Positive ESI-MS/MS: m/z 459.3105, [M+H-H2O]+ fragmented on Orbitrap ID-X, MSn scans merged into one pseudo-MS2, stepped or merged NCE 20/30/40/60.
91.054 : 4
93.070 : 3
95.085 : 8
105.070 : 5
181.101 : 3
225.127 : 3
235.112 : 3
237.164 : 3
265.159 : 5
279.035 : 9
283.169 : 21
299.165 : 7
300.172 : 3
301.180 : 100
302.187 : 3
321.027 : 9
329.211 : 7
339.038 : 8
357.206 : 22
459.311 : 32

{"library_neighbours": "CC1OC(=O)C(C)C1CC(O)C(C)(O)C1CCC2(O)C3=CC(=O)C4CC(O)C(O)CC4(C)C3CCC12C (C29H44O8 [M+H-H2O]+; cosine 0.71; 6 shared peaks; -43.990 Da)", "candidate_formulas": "C28H44O6 (0.0 ppm), C18H42F2N6O6 (+0.8 ppm), C29H45FO2S (+2.9 ppm), C17H37F5N10 (+3.2 ppm); 33 CHNOPSFCl formulas within 5 ppm", "formula": "C28H44O6", "fragments": "357.206 C22H29O4+, 329.211 C21H29O3+, 301.180 C19H25O3+, 299.165 C19H23O3+, 283.169 C19H23O2+, 265.159 C19H21O+, 105.070 C8H9+, 95.085 C7H11+", "class": "Lipids and lipid-like molecules > Steroids and steroid derivatives > Bile acids, alcohols and derivatives", "groups": "ketone, alcohol, steroid-type tetracycle", "smiles": "C=C(CC(O)C(C)(O)C1CCC2(O)C3=CC(=O)C4CC(O)C(O)CC4(C)C3CCC12C)C(C)C", "name": "Ergosta-7,24(28)-dien-6-one, 2,3,14,20,22-pentahydroxy-, (2beta,3beta,5beta,22R)-"}
